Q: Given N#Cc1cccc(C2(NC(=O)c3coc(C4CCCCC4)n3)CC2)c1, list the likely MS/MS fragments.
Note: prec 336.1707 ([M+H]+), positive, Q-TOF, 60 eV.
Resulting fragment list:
178.0870:11[C10H12NO2+] 150.0920:39[C9H12NO+] 142.0651:12[C10H8N+] 140.0499:52[C10H6N+] 116.0501:48[C8H6N+] 115.0550:93[C9H7+] 96.0087:100[C4H2NO2+] 95.0863:34 94.0663:7[C6H8N+] 93.0702:12 93.0574:6[C6H7N+] 89.0394:15 83.0861:47[C6H11+] 81.0704:13[C6H9+] 80.0504:19[C5H6N+] 79.0550:11[C6H7+]
